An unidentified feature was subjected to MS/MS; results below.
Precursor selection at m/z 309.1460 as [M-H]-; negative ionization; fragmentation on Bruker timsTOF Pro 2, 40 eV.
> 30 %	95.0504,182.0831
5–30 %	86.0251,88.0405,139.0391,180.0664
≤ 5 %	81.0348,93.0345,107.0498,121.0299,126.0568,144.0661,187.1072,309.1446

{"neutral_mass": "310.1529", "precursor_ion": "C15H21N2O5-", "fragments": "182.0831 C9H12NO3-; 95.0504 C6H7O-; 86.0251 C3H4NO2-", "formula": "C15H22N2O5", "rdbe": "6", "groups": "carboxylic acid, amide, tertiary amine, morpholine, furan", "smiles": "Cc1cc(C(=O)N2CCOC(CN(C)CC(=O)O)C2)oc1C"}
